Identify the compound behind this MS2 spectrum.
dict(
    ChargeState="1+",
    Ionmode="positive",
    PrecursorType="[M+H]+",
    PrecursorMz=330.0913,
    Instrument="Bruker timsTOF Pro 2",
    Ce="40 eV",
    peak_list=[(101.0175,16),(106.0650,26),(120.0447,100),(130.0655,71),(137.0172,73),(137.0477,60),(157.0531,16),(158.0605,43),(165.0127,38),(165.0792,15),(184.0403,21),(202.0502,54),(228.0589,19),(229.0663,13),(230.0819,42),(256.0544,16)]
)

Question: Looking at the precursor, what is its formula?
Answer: C16H16N3O3S+
Question: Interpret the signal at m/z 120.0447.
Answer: C7H6NO+
Question: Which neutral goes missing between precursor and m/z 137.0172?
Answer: C10H11NO3
Question: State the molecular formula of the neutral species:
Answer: C16H15N3O3S
Question: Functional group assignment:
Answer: ester; aniline nitrogen; benzene ring; thiazole; pyrimidine
Question: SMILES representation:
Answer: CCOC(=O)c1ccc(NCc2cc(=O)n3ccsc3n2)cc1
